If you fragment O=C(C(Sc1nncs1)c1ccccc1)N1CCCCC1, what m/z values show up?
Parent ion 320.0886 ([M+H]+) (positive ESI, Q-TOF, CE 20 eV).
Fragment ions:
174.129 : 100%; 235.000 : 16%; 202.123 : 7%; 207.005 : 5%; 320.089 : 2%
CCS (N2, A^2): 168.1
